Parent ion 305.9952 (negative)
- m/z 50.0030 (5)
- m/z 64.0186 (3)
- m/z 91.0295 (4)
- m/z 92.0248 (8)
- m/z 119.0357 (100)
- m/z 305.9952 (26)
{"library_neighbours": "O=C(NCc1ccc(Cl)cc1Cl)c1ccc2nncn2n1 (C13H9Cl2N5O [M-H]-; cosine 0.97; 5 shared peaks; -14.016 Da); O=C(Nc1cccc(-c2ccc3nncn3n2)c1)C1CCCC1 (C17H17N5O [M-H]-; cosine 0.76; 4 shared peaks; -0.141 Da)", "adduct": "[M-H]-", "candidate_formulas": "C8H12Cl2FNO6 (-0.3 ppm), C12H7Cl2N5O (-0.9 ppm), C11H6F4NO3P (+1.1 ppm), C8H13ClF2NO3PS (+4.7 ppm), C14H5F3NO2P (+4.8 ppm); 36 CHNOPSFCl formulas within 5 ppm", "formula": "C12H7Cl2N5O", "precursor_ion": "C12H6Cl2N5O-", "fragments": "119.0357 C5H3N4-", "rdbe": "11", "groups": "amide; benzene ring; aryl chloride", "smiles": "O=C(Nc1ccc(Cl)c(Cl)c1)c1ccc2nncn2n1", "instrument": "Orbitrap ID-X", "collision_energy": "NCE 20/30/60 merged"}
